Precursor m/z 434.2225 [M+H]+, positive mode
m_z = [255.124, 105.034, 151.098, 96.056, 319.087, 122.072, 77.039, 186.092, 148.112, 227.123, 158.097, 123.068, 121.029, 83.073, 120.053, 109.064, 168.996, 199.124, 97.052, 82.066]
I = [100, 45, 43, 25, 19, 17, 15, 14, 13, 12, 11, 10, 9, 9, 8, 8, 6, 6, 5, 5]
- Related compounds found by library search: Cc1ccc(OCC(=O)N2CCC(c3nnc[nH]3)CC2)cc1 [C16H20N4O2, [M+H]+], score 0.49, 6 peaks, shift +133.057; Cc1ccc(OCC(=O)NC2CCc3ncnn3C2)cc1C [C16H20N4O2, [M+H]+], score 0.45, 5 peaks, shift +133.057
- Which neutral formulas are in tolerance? C21H31N5O3S (+1.1 ppm), C23H32ClN3O3 (+4.6 ppm), C14H36N5O6PS (+6.5 ppm), C16H29F2N9OS (-7.3 ppm); 115 CHNOPSFCl formulas within 10 ppm
- From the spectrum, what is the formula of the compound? C21H31N5O3S
- Major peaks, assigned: 319.087 C14H15N4O3S+; 227.123 C11H19N2OS+; 151.098 C7H11N4+; 148.112 C10H14N+; 122.072 C6H8N3+; 105.034 C7H5O+; 96.056 C4H6N3+; 77.039 C6H5+
- Which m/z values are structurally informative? 105.034 = benzoyl; 77.039 = phenyl
- 2D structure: C(C)N(CC)C(=O)c1ccc(S(=O)(=O)N2CCCC(c3nncn3C(C)C)C2)cc1
- Which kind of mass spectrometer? Bruker timsTOF Pro 2
- CE: 60 eV
- Collision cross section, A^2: 201.2
